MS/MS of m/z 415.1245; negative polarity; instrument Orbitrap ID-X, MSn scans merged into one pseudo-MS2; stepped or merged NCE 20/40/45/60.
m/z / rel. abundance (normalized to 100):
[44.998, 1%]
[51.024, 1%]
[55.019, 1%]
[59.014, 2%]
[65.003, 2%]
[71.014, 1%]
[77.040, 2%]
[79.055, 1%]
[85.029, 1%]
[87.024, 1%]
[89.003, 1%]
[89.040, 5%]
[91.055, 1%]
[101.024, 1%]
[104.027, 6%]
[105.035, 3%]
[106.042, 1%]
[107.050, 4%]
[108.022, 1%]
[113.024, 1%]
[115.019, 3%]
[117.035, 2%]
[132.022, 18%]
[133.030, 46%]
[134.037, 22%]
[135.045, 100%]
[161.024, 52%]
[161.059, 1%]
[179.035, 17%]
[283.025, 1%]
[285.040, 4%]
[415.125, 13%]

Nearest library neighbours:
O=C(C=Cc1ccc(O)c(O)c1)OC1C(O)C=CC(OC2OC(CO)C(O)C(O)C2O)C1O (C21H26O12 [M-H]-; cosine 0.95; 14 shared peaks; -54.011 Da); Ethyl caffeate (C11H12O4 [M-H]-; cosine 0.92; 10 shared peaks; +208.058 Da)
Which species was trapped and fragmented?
[M-H]-
Which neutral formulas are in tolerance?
C18H24O11 (-0.2 ppm), C17H26Cl2N6S (+0.3 ppm), C14H24Cl2F2N6O2 (+2.9 ppm), C19H20N4O7 (-3.4 ppm); 95 CHNOPSFCl formulas within 5 ppm
What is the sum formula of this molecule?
C18H24O11
Q: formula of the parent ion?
C18H23O11-
What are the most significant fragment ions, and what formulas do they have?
161.024 C9H5O3-, 135.045 C8H7O2-, 134.037 C8H6O2-, 133.030 C8H5O2-, 132.022 C8H4O2-
Identify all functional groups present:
ester, phenol, alcohol, glycoside, benzene ring
What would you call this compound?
Regaloside C
Which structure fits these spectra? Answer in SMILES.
c1cc(O)c(O)cc1C=CC(=O)OCC(O)COC1OC(CO)C(O)C(O)C1O
